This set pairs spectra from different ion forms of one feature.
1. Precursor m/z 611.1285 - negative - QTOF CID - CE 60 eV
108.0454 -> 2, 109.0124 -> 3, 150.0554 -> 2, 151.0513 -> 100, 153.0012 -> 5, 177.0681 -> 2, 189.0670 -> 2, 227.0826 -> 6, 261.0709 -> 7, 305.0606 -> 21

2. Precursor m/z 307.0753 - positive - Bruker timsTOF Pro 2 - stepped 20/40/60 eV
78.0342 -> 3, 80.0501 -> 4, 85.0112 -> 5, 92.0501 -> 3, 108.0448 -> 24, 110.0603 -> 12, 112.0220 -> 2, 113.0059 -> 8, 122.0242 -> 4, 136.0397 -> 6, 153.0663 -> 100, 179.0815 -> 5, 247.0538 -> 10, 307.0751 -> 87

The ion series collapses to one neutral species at 306.0679 from 611.1285 as [2M-H]-, 306.0680 from 307.0753 as [M+H]+.
Formula	C14H14N2O4S
Fragments	from the [M+H]+ precursor, 247.0538 C12H11N2O2S+, 153.0663 C7H9N2O2+, 136.0397 C7H6NO2+, 110.0603 C6H8NO+, 108.0448 C6H6NO+
Smiles	Cn1cc(C(=O)NC(CC(=O)O)c2cccs2)ccc1=O
